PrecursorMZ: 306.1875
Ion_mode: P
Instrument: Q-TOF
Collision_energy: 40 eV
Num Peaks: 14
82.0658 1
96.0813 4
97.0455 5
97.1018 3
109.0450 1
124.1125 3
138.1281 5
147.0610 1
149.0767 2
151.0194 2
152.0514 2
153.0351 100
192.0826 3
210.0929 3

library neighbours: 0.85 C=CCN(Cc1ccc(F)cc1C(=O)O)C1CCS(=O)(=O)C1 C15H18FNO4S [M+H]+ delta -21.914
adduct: [M+H]+
formula: C18H24FNO2
smiles: CC1CCC(N(Cc2ccc(F)cc2C(=O)O)C2CC2)CC1
name: 2-{[cyclopropyl(4-methylcyclohexyl)amino]methyl}-5-fluorobenzoic acid
